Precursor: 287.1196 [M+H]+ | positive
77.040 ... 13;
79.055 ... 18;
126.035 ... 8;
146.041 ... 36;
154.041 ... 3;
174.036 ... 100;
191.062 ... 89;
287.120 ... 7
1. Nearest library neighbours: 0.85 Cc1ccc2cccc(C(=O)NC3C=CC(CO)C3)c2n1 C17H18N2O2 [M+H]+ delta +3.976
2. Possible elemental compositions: C16H15FN2O2 (+2.0 ppm), C8H19FN4O4S (+4.3 ppm), C13H19FN2O2S (-9.8 ppm); 31 CHNOPSFCl formulas within 10 ppm
3. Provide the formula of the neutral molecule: C16H15FN2O2
4. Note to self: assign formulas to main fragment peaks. 191.062 C10H8FN2O+; 174.036 C10H5FNO+; 146.041 C9H5FN+
5. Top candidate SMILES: O=C(NC1C=CC(CO)C1)c1cc(F)cc2cccnc12
6. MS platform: Bruker timsTOF Pro 2
7. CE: 20/40/60 eV combined
8. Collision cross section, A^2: 163.3
